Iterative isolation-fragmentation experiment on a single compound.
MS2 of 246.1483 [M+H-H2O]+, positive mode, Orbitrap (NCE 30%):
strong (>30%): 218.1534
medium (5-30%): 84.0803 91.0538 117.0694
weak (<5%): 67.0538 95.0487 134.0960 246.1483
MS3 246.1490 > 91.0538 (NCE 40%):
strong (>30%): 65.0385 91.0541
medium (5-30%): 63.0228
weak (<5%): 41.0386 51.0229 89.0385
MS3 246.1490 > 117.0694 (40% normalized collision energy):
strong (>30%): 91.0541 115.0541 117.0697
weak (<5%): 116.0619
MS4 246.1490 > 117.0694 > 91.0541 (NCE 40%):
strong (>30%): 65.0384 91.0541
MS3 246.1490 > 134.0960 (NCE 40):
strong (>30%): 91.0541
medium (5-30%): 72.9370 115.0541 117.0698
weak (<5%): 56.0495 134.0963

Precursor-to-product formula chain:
C15H20NO2+ -(C8H13NO2)-> C7H7+
C15H20NO2+ -(C6H11NO2)-> C9H9+ -(C2H2)-> C7H7+
C15H20NO2+ -(C6H8O2)-> C9H12N+
{"formula": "C15H21NO3", "smiles": "O=C(O)C1(NC(CO)Cc2ccccc2)CCCC1"}
